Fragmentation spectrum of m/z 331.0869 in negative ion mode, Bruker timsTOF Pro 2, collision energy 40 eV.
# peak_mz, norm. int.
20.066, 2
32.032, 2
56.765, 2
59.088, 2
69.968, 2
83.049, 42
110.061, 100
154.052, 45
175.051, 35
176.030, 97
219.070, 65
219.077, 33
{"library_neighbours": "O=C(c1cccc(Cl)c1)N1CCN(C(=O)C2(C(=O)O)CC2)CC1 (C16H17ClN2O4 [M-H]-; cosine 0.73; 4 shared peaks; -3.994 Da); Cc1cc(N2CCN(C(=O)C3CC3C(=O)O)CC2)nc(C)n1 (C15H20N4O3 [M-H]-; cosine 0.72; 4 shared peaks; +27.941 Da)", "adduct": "[M-H]-", "candidate_formulas": "C11H21FO8S (+0.2 ppm), C15H16N4O3S (-0.4 ppm), C12H17FN4O4S (-3.8 ppm), C10H20O12 (-3.9 ppm); 78 CHNOPSFCl formulas within 10 ppm", "formula": "C15H16N4O3S", "fragments": "219.070 C10H11N4S-; 176.030 C8H6N3S-; 154.052 C7H8NO3-; 110.061 C6H8NO-; 83.049 C5H7O-", "groups": "carboxylic acid; amide; piperazine; thiophene; pyrimidine", "smiles": "N1(C(=O)C2CC2C(=O)O)CCN(c2ncnc3sccc23)CC1"}
